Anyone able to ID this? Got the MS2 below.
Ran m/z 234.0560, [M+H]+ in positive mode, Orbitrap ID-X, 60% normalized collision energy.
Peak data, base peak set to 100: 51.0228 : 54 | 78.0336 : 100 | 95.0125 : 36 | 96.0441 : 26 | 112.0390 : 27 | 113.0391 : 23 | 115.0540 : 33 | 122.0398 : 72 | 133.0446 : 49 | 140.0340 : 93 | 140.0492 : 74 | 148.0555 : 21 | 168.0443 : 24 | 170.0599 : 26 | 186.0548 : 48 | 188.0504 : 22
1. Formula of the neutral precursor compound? C12H8FNO3
2. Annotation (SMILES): O=C(O)c1ccc(=O)n(-c2ccccc2F)c1
